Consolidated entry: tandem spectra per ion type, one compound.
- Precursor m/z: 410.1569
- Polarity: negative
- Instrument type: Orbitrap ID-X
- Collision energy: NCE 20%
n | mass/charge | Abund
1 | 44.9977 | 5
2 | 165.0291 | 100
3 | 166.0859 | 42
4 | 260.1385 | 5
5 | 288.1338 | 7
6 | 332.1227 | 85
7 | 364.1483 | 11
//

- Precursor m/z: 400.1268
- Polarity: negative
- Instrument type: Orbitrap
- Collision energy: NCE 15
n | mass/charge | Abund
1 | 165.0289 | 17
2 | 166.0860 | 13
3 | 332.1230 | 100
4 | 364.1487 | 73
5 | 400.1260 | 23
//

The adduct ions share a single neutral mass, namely 365.1587 from 410.1569 as [M+HCOO]-; 365.1574 from 400.1268 as [M+Cl]-.
Q: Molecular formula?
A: C17H23N3O6
Q: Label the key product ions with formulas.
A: from the [M+Cl]- precursor, 364.1487 C17H22N3O6-; 332.1230 C16H18N3O5-; 166.0860 C9H12NO2-
Q: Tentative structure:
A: COC(=O)C(CC(C)C)NC(=O)CCNC(=O)c1ccc([N+](=O)[O-])cc1
